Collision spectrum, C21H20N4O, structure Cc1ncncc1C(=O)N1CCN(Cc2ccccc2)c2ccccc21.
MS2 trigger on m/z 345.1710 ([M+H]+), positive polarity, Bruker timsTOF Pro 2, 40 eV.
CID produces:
199.0872/10, 200.0947/22, 210.0793/13 "C13H10N2O+", 226.0982/100 "C13H12N3O+", 227.1055/67 "C13H13N3O+", 236.0820/6 "C14H10N3O+", 318.1607/16
